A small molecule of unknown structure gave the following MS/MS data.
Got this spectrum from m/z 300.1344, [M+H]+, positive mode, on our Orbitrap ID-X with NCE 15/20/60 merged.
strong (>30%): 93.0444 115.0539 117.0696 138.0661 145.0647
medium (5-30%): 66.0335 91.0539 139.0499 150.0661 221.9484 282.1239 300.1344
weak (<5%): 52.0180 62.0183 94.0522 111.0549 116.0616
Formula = C16H17N3O3
Smiles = Cc1cc(C(=O)NCC(Cc2ccccc2)C(=O)O)ncn1
